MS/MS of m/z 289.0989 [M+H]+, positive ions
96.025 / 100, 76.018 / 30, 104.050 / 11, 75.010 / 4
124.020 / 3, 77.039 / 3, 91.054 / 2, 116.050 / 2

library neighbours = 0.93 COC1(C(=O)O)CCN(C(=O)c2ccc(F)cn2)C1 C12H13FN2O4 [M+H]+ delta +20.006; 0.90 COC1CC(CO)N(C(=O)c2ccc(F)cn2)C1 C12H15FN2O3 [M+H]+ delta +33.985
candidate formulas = C15H13FN2O3 (+2.1 ppm), C13H10F2N6 (-6.5 ppm), C7H18ClFN6OS (-6.6 ppm), C10H19F3N2S2 (-8.9 ppm); 47 CHNOPSFCl formulas within 10 ppm
formula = C15H13FN2O3
precursor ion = C15H14FN2O3+
fragments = 124.020 C6H3FNO+, 104.050 C7H6N+, 96.025 C5H3FN+, 76.018 C5H2N+, 75.010 C5HN+
diagnostic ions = 77.039 = phenyl
smiles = COC(=O)c1ccccc1N(C)C(=O)c1cncc(F)c1
instrument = Bruker timsTOF Pro 2
collision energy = 60 eV
ccs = 162.1
